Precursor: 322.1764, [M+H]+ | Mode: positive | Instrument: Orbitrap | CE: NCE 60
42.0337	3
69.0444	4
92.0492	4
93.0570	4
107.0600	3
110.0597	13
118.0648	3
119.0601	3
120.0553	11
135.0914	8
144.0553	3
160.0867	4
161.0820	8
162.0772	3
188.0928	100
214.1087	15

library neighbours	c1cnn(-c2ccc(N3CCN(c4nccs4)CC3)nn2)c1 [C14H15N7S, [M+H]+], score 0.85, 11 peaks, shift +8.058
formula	C17H19N7
smiles	c1ccc(CN2CCN(c3ccc(-n4cccn4)nn3)CC2)nc1
